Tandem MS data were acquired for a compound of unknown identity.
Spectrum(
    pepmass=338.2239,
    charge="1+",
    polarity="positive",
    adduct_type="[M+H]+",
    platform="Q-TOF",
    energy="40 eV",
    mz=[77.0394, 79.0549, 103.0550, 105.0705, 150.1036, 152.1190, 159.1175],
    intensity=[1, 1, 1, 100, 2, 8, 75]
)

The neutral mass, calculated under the [M+H]+ assumption, is 338.2239 - 1.0073 = 337.2166 Da.
Elemental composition C21H27N3O (+3.6 ppm, RDBE 10), picked from 16 formulas within 10 ppm.
Major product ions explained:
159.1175 C12H15+, loss of C9H13N3O
152.1190 C8H14N3+, loss of C13H14O
105.0705 C8H9+, loss of C13H19N3O
Observed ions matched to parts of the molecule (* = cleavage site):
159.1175 *C1(c2cccc(C)c2)CCCC1
152.1190 *N1CCC(c2ccn[nH]2)CC1
Note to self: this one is Cc1cccc(C2(C(=O)N3CCC(c4ccn[nH]4)CC3)CCCC2)c1, C21H27N3O.
